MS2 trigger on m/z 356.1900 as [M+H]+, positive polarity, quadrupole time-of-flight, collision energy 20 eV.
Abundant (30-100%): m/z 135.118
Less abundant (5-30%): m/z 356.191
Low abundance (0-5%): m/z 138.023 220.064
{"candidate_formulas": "C18H29NO4S (+2.8 ppm), C16H31F2NOS2 (+3.4 ppm), C19H22FN5O (+5.3 ppm), C15H33NO4S2 (-6.7 ppm), C11H21F4N9 (-8.1 ppm); 40 CHNOPSFCl formulas within 10 ppm", "formula": "C18H29NO4S", "rdbe": "5", "name": "N-(adamantan-1-yl)-2-[(2-methyloxolan-3-yl)sulfonyl]propanamide", "smiles": "CC1OCCC1S(=O)(=O)C(C)C(=O)NC12CC3CC(CC(C3)C1)C2"}
